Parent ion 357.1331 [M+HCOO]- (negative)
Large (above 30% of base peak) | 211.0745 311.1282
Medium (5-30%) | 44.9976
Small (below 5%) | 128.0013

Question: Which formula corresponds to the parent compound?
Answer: C14H21ClN4O2
Question: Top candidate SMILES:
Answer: C1CC(Nc2cc(Cl)ncn2)CCN1C(=O)OC(C)(C)C
Question: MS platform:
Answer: Orbitrap ID-X
Question: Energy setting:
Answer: merged NCE 15/20/60
